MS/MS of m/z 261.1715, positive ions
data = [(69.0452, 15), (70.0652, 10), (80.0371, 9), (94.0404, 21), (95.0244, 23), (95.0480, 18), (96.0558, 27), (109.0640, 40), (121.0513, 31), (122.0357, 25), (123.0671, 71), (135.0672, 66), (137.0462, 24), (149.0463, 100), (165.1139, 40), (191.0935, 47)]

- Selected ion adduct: [M+H]+
- Theoretical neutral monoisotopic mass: 260.1637
- Based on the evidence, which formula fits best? C14H20N4O
- Informative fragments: 70.0652 = pyrrolinium (proline/pyrrolidine immonium)
- What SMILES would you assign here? C1CCCN1c1ncncc1NC(=O)CC1CCC1
- Instrument: Bruker timsTOF Pro 2
- CE: 60 eV
- Collision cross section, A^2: 165.2
